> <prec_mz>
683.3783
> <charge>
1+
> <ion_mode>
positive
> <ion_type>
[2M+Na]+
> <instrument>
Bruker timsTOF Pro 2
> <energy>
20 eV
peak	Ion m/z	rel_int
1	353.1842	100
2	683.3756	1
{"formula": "C19H26N2O3"}
